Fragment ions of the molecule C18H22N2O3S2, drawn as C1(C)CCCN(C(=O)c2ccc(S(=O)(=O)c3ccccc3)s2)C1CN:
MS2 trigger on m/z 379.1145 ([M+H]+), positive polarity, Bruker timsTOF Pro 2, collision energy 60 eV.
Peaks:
[250.9841, 376]
[237.0057, 23]
[125.0065, 1000]
[112.1132, 73]
[98.0975, 33]
[97.9836, 21]
[97.0118, 443]
[95.0868, 81]
[93.0710, 27]
[77.0401, 72]
Ion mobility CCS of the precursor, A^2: 198.6
